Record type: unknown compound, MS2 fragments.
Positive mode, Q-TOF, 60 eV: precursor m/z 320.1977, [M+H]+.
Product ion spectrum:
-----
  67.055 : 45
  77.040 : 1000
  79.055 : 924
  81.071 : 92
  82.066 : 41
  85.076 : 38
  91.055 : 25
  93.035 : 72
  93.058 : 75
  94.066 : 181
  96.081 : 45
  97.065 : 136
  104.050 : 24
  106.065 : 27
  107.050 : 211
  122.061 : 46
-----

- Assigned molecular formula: C17H25N3O3
- Compound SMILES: C1CC1c1noc(C2CC(O)C(CNCC3=CCCOC3)C2)n1
